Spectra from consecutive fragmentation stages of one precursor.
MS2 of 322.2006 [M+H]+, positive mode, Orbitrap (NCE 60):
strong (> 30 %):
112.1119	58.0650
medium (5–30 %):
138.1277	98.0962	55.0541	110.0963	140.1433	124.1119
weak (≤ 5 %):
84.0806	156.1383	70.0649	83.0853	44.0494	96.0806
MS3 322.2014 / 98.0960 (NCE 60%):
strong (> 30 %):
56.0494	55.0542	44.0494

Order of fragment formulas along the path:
C18H28NO4+, minus C12H16O4 gives C6H12N+
Q: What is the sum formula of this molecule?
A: C18H27NO4
Q: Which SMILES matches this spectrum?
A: COc1cc(C(C)=O)ccc1OCC(O)CN1CCCCCC1
